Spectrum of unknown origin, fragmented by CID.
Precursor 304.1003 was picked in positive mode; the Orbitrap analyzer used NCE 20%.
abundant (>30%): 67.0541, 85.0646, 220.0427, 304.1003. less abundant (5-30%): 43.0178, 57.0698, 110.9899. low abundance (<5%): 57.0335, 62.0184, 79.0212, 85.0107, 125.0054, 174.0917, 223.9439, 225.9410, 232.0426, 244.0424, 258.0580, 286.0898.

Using [M+H]+, the arithmetic 304.1003 - 1.0073 gives 303.0930 Da for M.
My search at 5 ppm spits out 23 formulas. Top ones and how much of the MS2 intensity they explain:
C16H17NO3S +0.4 ppm, 98%
C9H17N7OS2 -1.9 ppm, 96%
C11H18ClN5OS +3.2 ppm, 97%
C10H18N5O2PS +3.8 ppm, 97%
Highest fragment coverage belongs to C16H17NO3S, which deviates by +0.4 ppm and has RDBE 9.
Observed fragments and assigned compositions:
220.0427 C11H10NO2S+, loss of C5H8O
110.9899 C5H3OS+, loss of C11H15NO2
85.0646 C5H9O+, loss of C11H9NO2S
67.0541 C5H7+, loss of C11H11NO3S
43.0178 C2H3O+, loss of C14H15NO2S
Fragmentation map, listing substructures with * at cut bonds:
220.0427 *Oc1ccc(NC(=O)c2cccs2)cc1
110.9899 *C(=O)c1cccs1
85.0646 *CC1CCCO1
Our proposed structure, O=C(Nc1ccc(OCC2CCCO2)cc1)c1cccs1, matches the formula C16H17NO3S.
